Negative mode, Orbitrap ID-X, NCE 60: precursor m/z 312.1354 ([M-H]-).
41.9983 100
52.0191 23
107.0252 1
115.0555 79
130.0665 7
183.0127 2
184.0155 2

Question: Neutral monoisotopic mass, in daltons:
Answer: 313.1426
Question: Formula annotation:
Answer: C17H19N3O3
Question: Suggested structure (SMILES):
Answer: CCn1ccc(CC(=O)NC2CC(C(=O)O)c3ccccc32)n1
